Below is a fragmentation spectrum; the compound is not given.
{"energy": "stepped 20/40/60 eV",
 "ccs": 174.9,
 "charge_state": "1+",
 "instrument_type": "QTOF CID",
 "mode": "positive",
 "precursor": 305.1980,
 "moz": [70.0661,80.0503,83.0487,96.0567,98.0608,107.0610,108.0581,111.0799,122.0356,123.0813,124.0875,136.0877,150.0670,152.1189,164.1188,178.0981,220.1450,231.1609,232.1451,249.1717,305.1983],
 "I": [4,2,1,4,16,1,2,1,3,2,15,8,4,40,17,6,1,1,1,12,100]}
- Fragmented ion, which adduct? [M+H]+
- Calc. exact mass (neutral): 304.1899
- What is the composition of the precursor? C16H25N4O2+
- Fragment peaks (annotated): 249.1717 C13H21N4O+, 164.1188 C9H14N3+, 152.1189 C8H14N3+, 124.0875 C6H10N3+, 98.0608 C5H8NO+
- Note: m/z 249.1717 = C13H21N4O+
- To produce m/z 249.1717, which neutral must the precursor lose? C3H4O
- Notable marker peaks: 70.0661 = pyrrolinium (proline/pyrrolidine immonium)
- Proposed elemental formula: C16H24N4O2
- double_bond_equivalents: 7
- Substructures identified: amide, pyrrolidine, pyrazole
- Structure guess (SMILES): CCC(=O)N1CCC(C(=O)Nc2cc(C3CC3)n(CC)n2)C1
